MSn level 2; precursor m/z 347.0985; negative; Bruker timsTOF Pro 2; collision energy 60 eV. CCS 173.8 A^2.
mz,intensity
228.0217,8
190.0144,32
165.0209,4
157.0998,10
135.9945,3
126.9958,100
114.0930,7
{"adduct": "[M-H]-", "formula": "C15H19ClF2N2O3", "groups": "urea; benzene ring; morpholine; aryl chloride", "smiles": "CCC1COCCN1C(=O)NCc1cc(Cl)ccc1OC(F)F"}
